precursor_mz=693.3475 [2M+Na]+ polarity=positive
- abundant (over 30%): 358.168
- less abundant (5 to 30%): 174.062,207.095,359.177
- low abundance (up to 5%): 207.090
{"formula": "C16H25N5OS", "precursor_ion": "C32H50N10NaO2S2+", "fragments": "358.168 C16H25N5NaOS+, 174.062 C7H9N3NaO+", "smiles": "CCc1cc(NC(=O)NC(C)c2nc(C(C)(C)C)cs2)n(C)n1", "name": "1-[1-(4-tert-butyl-1,3-thiazol-2-yl)ethyl]-3-(3-ethyl-1-methyl-1H-pyrazol-5-yl)urea", "instrument": "Bruker timsTOF Pro 2", "collision_energy": "40 eV", "ccs": "267.6"}
